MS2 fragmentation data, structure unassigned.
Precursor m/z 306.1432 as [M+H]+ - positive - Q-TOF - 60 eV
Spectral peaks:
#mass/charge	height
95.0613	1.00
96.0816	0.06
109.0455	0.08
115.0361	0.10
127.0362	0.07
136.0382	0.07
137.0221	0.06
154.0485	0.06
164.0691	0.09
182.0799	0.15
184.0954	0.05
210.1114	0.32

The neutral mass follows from [M+H]+ as 306.1432 - 1.0073 = 305.1359 Da.
24 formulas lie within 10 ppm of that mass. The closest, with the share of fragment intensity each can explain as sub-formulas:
C13H18F3N3O2 +2.7 ppm, 100%
C11H15N9O2 +3.5 ppm, 96%
C15H19N3O4 -5.4 ppm, 96%
Peak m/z 109.0455 is consistent with C4H7F2O+, a subformula of C13H18F3N3O2 but not of C11H15N9O2.
Final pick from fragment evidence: C13H18F3N3O2, at +2.7 ppm, RDBE 5.
Main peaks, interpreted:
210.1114 C9H15F3NO+, loss of C4H4N2O
182.0799 C7H11F3NO+, loss of C6H8N2O
164.0691 C7H9F3N+, loss of C6H10N2O2
154.0485 C5H7F3NO+, loss of C8H12N2O
137.0221 C5H4F3O+, loss of C8H15N3O
127.0362 C4H6F3O+, loss of C9H13N3O
115.0361 C3H6F3O+, loss of C10H13N3O
109.0455 C4H7F2O+, loss of C9H12FN3O
96.0816 C6H10N+, loss of C7H9F3N2O2
Cleavage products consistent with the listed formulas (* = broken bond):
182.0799 *N1CCC(C(O)C(F)(F)F)CC1
164.0691 *C(C1CCN(*)CC1)C(F)(F)F
115.0361 *C(*)C(O)C(F)(F)F
Solution: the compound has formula C13H18F3N3O2 and SMILES CC(C(=O)N1CCC(C(O)C(F)(F)F)CC1)n1cccn1.
